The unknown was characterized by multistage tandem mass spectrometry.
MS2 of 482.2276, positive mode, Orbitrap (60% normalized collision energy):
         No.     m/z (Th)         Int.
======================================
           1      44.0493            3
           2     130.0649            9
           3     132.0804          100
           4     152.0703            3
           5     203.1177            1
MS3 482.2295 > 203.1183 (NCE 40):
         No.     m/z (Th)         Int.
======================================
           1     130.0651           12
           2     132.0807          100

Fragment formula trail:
C26H32N3O6+ -(C14H17NO5)-> C12H15N2O+
Adduct: [M+H]+
Formula: C26H31N3O6
Class: Amino acids, peptides, and analogues
Smiles: CC(NC(=O)C1Cc2ccccc2CN1C(=O)OC(C)(C)C)C(=O)Nc1ccc2c(c1)OCCO2
